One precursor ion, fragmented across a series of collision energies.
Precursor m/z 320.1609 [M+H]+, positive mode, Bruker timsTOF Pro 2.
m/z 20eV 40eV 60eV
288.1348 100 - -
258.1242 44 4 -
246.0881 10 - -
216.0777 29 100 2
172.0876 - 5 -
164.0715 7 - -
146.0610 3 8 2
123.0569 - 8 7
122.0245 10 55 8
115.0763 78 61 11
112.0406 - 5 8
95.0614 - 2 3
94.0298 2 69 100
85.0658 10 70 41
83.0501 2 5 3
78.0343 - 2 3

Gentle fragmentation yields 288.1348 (C15H18N3O3+) as the main ion, while stronger fragmentation makes 94.0298 (C5H4NO+) the main ion.
Major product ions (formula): 288.1348 C15H18N3O3+; 258.1242 C14H16N3O2+; 246.0881 C12H12N3O3+; 216.0777 C11H10N3O2+; 122.0245 C6H4NO2+; 115.0763 C6H11O2+; 94.0298 C5H4NO+; 85.0658 C5H9O+. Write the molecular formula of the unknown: C16H21N3O4. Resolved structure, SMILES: COC1(c2noc(-c3ncccc3OC(C)C)n2)CCOCC1. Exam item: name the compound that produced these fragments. 2-[3-(4-methoxyoxan-4-yl)-1,2,4-oxadiazol-5-yl]-3-(propan-2-yloxy)pyridine.
